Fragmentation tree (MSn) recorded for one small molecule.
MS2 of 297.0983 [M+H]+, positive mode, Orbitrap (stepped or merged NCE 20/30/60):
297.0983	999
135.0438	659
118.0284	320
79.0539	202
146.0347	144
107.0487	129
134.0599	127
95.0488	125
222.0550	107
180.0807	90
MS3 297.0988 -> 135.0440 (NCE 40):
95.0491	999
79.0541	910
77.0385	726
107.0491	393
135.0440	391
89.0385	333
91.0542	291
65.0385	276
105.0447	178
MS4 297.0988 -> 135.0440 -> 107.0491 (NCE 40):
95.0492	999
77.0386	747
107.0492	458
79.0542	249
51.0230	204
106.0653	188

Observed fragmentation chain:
C15H13N4O3+ -(C7H6N4O)-> C8H7O2+ -(CO)-> C7H7O+
- What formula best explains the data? C15H12N4O3
- Best-matching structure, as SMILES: O=C(O)c1cccc(CNC(=O)c2ccc3n[nH]nc3c2)c1
